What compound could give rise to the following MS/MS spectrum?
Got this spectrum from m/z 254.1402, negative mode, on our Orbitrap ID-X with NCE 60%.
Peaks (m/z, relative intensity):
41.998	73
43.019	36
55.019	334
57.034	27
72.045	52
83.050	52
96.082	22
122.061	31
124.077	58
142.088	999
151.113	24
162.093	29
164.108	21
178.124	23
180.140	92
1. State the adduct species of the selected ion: [M-H]-
2. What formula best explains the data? C13H21NO4
3. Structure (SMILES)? O=C(C1CCCOC1)N1CCCC(C)C1C(=O)O
